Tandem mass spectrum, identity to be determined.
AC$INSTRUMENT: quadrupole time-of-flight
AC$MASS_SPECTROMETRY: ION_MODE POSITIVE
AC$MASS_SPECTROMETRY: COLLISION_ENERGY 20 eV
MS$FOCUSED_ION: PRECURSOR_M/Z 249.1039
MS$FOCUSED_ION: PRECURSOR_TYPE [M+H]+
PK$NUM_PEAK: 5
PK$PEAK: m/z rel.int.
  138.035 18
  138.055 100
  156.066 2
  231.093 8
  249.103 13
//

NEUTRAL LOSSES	H2O (water) to 231.093
FORMULA	C13H13FN2O2
SMILES	O=C(Nc1cccc(F)c1)c1cc(C(C)C)on1
